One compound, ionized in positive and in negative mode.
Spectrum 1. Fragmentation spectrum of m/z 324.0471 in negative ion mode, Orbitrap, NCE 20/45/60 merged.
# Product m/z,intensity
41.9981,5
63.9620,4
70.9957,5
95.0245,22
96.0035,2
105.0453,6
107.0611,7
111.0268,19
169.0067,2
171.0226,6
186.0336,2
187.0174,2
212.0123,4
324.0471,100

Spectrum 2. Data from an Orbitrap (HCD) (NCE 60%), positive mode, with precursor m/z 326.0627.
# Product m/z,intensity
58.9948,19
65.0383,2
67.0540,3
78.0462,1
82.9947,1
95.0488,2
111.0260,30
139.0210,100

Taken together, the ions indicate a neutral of 325.0544 from 324.0471 as [M-H]-; 325.0554 from 326.0627 as [M+H]+.
Q: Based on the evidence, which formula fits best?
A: C13H15N3O3S2
Q: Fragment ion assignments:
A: from the [M+H]+ precursor, 139.0210 C7H7OS+, 111.0260 C6H7S+
Q: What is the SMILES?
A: Cc1scc(C(=O)NS(=O)(=O)c2cnc3n2CCC3)c1C
